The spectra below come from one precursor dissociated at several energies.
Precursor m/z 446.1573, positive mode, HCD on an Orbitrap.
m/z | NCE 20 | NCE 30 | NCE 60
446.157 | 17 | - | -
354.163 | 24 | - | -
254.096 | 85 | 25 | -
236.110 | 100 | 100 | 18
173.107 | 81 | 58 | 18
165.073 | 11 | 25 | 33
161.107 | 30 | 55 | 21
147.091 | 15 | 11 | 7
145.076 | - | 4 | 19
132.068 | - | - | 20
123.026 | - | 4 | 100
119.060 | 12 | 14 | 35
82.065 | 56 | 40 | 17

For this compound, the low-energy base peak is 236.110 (C13H18NOS+) and the high-energy base peak is 123.026 (C7H7S+).
1. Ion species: [M+H]+
2. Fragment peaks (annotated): 354.163 C20H24N3OS+, 254.096 C11H16N3O2S+, 236.110 C13H18NOS+, 173.107 C11H13N2+, 165.073 C10H13S+, 161.107 C10H13N2+, 147.091 C9H11N2+, 145.076 C9H9N2+
3. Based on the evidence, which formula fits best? C22H27N3O3S2
4. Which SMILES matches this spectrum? c12ccccc1N(C1CC1)S(=O)(=O)N2CCNC(=O)Cc1ccc(SC(C)C)cc1
